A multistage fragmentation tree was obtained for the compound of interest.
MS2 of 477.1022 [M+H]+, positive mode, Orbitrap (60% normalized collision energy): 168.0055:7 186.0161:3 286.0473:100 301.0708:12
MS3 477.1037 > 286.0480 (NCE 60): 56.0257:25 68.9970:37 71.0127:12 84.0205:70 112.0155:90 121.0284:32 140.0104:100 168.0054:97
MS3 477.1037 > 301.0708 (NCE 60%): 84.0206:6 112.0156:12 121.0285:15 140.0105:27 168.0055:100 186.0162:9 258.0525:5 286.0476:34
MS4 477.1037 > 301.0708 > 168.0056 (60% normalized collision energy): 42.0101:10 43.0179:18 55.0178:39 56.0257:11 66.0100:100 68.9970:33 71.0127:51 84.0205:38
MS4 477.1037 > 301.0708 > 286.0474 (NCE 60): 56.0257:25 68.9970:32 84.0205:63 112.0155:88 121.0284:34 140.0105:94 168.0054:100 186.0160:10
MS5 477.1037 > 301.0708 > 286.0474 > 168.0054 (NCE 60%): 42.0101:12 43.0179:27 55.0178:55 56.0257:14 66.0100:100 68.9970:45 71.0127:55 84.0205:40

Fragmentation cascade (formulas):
C22H21O12+ -(C7H11O6)-> C15H10O6+
C22H21O12+ -(C6H8O6)-> C16H13O6+ -(CH3)-> C15H10O6+
Formula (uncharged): C22H20O12
What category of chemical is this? Phenylpropanoids and polyketides > Flavonoids > Flavonoid glycosides
Translate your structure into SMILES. COc1c(OC2OC(C(=O)O)C(O)C(O)C2O)cc2oc(-c3ccc(O)cc3)cc(=O)c2c1O
Proposed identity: 6-O-Methylscutellarin
